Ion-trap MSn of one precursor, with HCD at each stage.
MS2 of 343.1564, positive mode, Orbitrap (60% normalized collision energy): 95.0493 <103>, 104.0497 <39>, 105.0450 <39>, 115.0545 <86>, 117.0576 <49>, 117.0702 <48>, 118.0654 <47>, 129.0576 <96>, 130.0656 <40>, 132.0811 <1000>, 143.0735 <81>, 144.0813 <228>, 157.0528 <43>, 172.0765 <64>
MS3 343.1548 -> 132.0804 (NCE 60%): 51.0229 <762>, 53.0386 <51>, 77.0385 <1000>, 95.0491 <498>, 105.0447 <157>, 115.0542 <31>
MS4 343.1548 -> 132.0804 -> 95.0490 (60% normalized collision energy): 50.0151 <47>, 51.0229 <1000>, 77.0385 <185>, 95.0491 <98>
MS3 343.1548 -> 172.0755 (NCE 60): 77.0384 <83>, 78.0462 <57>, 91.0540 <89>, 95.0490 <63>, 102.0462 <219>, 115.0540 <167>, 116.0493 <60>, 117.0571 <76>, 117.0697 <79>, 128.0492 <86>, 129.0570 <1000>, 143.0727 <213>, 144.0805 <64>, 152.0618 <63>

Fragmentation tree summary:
C21H19N4O+ -(C10H9N3)-> C11H10NO+
1. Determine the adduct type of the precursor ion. [M+H]+
2. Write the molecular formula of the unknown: C21H18N4O
3. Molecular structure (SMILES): CCc1c(C(=O)Nc2ccc3ccccc3c2)nnn1-c1ccccc1
